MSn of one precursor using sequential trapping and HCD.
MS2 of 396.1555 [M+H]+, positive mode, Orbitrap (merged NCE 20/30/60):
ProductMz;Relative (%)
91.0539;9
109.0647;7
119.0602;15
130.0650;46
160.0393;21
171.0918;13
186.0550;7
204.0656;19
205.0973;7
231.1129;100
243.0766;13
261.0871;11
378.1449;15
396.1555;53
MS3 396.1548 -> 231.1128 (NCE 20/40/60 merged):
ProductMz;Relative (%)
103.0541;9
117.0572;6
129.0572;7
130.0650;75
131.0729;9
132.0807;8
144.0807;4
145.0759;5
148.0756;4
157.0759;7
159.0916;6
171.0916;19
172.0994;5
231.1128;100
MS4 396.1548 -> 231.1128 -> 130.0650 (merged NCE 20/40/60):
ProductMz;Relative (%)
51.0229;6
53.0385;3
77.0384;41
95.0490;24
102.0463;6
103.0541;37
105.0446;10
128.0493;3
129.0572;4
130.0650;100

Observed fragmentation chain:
C21H22N3O5+ -(C8H7NO3)-> C13H15N2O2+ -(C4H7NO2)-> C9H8N+
What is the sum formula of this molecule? C21H21N3O5. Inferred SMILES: O=C1c2ccccc2C(=O)N1CC(O)CNc1ccc(N2CCOCC2=O)cc1.
